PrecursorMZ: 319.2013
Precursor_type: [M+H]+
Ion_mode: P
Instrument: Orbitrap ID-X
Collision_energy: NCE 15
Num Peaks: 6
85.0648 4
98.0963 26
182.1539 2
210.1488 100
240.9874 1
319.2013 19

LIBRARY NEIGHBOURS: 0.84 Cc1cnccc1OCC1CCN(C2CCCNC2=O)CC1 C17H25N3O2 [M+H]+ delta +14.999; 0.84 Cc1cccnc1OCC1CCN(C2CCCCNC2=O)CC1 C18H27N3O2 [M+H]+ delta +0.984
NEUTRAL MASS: 318.1943
CANDIDATE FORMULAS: C8H24F2N8O3 (+0.3 ppm), C16H28F2N2S (-0.3 ppm), C18H26N2O3 (-1.0 ppm), C13H26F4N2O2 (+3.1 ppm); 10 CHNOPSFCl formulas within 5 ppm
FORMULA: C18H26N2O3
SMILES: Cc1cnccc1OCC1CCN(C(=O)C2CCCCO2)CC1
